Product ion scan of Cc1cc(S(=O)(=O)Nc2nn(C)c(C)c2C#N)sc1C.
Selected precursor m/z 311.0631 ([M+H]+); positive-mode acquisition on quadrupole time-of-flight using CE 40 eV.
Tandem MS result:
strong (>30%): 135.067 112.034 111.027 97.011
medium (5-30%): 245.086 213.114 149.083 127.022 99.027 93.045
